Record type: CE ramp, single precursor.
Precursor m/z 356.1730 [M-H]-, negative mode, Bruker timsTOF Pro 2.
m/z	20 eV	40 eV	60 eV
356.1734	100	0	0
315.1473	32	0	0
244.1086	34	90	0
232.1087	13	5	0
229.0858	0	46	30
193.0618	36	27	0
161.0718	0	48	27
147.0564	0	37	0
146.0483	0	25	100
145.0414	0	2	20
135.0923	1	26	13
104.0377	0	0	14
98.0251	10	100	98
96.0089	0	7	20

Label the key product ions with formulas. 315.1473 C16H19N4O3-; 232.1087 C12H14N3O2-; 193.0618 C9H9N2O3-; 145.0414 C8H5N2O-; 104.0377 C6H4N2-; 98.0251 C4H4NO2-; 96.0089 C4H2NO2-. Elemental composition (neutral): C18H23N5O3. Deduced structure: Cc1cc(CNC(=O)C2CC(=O)N(C3CC3)C2c2cnn(C)c2C)on1.
